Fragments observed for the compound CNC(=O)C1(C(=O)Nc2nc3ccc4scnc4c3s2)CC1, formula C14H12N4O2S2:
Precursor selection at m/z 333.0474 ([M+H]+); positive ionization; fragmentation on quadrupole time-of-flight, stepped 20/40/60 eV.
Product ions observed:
<pre>
233.980  100% [C9H4N3OS2+]
302.006  34% [C13H8N3O2S2+]
206.969  19%
333.048  18% [C14H13N4O2S2+]
205.985  8% [C8H4N3S2+]
208.000  5% [C8H6N3S2+]
126.055  4% [C6H8NO2+]
178.974  3%
</pre>
CCS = 175.6
